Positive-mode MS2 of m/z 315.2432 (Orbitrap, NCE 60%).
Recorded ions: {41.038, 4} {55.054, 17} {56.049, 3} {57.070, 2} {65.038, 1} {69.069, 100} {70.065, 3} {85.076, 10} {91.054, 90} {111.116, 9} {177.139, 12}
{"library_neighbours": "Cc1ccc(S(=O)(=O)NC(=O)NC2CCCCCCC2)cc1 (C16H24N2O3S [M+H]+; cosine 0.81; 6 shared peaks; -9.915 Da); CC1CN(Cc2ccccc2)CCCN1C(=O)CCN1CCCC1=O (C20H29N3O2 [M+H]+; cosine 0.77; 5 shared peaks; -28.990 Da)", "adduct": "[M+H]+", "neutral_mass": "314.2358", "candidate_formulas": "C20H30N2O (+0.3 ppm), C17H31FN2O2 (-3.3 ppm), C18H35O2P (-4.9 ppm); 5 CHNOPSFCl formulas within 5 ppm", "formula": "C20H30N2O", "diagnostic_ions": "91.054 = benzyl/tropylium", "smiles": "CCC1CCC(C(=O)N2CCN(Cc3ccccc3)CC2)CC1"}
